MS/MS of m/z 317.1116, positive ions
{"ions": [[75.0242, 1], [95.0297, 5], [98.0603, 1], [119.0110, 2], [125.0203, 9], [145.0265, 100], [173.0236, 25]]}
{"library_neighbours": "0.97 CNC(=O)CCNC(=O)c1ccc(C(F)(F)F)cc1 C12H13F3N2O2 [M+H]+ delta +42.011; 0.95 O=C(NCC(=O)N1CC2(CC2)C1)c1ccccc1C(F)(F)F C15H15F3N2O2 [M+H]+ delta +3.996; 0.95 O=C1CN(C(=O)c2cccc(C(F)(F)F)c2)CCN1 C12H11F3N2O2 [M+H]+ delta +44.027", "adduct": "[M+H]+", "formula": "C14H15F3N2O3", "fragments": "145.0265 C7H4F3+; 125.0203 C7H3F2+; 95.0297 C6H4F+", "smiles": "NC(=O)C1(O)CCN(C(=O)c2ccc(F)c(C(F)F)c2)CC1", "instrument": "Bruker timsTOF Pro 2", "collision_energy": "60 eV", "ccs": "168.7"}
